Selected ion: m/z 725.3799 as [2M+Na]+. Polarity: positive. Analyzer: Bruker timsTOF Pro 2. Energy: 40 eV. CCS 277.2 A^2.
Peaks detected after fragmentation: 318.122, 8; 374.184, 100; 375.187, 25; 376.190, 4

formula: C21H25N3O2
fragments: 374.184 C21H25N3NaO2+; 318.122 C17H17N3NaO2+
smiles: CN(C(=O)CCCc1nc(C(C)(C)C)no1)c1cccc2ccccc12
